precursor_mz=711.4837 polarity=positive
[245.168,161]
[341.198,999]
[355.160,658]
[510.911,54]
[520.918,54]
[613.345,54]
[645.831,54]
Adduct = [2M+H]+
Formula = C20H29N5O
Groups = amide, tertiary amine, benzene ring, piperidine
Smiles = n1ncn(CCNC(=O)C2CCCCN2Cc2ccccc2)c1C(C)C
Instrument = Bruker timsTOF Pro 2
Collision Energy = 40 eV
Ccs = 255.6
